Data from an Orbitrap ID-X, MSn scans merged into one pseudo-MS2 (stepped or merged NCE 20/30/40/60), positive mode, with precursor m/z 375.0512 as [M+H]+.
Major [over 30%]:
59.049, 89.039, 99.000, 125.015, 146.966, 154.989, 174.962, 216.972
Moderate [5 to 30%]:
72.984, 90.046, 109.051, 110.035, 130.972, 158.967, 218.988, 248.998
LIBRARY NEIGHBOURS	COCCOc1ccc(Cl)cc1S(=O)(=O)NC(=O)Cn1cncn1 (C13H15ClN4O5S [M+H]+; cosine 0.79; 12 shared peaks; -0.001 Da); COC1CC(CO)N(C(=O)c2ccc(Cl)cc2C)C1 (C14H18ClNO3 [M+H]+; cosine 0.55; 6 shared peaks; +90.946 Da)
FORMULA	C13H15ClN4O5S
FRAGMENTS	216.972 C8H6ClO3S+; 125.015 C7H6Cl+; 99.000 C5H4Cl+
DIAGNOSTIC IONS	125.015 = chlorobenzyl
SMILES	COCCOc1ccc(Cl)cc1S(=O)(=O)NC(=O)c1cnnn1C
